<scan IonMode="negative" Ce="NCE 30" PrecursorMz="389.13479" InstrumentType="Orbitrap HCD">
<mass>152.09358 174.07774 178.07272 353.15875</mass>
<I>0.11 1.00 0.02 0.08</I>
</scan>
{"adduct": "[M+Cl]-", "formula": "C15H18N10O", "fragments": "353.15875 C15H17N10O-, 174.07774 C8H8N5-, 152.09358 C6H10N5-", "neutral_losses": "ClH (hydrogen chloride) to 353.15875", "smiles": "Cc1nnnn1-c1cccc(NC(=O)NC2CCc3nnnn3CC2)c1"}
